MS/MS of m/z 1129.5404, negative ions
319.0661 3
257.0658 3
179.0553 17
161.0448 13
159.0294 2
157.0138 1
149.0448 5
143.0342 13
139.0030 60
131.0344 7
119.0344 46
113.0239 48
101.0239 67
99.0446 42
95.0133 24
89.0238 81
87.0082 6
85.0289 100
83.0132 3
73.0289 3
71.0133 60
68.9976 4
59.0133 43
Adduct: [M-H]-
Formula: C55H86O24
Fragments: 119.0344 C4H7O4-, 113.0239 C5H5O3-, 101.0239 C4H5O3-, 99.0446 C5H7O2-, 89.0238 C3H5O3-, 85.0289 C4H5O2-, 71.0133 C3H3O2-, 59.0133 C2H3O2-
Smiles: CC=C(C)C(=O)OC1C(O)C2(COC(C)=O)C(O)CC3(C)C(=CCC4C5(C)CCC(OC6OC(C(=O)O)C(OC7OC(CO)C(O)C(O)C7O)C(O)C6OC6OC(CO)C(O)C(O)C6O)C(C)(CO)C5CCC43C)C2CC1(C)C
Instrument: Orbitrap ID-X
Collision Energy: stepped or merged NCE 20/30/60
